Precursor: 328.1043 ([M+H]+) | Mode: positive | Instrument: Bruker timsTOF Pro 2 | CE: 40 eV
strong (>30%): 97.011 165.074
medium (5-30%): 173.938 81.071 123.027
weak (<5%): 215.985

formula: C15H21NO3S2
smiles: CS(=O)(=O)C1CN(C(=O)C2(c3cccs3)CCCCC2)C1
